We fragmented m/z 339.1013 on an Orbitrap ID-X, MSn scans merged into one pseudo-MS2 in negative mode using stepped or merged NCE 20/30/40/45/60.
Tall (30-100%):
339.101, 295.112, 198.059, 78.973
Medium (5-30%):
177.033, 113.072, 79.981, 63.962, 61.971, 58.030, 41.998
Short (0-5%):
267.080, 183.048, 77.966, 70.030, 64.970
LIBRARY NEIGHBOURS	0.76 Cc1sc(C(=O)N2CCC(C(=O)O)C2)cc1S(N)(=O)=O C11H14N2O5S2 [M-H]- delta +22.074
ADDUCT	[M-H]-
CANDIDATE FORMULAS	C15H20N2O5S (-2.1 ppm), C14H23F2O3PS (+3.6 ppm), C19H12N6O (+3.9 ppm), C15H18ClFN4O2 (-4.9 ppm); 40 CHNOPSFCl formulas within 5 ppm
FORMULA	C15H20N2O5S
DIAGNOSTIC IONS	41.998 = cyanate
GROUPS	carboxylic acid, lactam, sulfonamide, benzene ring
SMILES	CC(C)c1ccc(C(=O)O)cc1S(=O)(=O)N1CCNC(=O)CC1
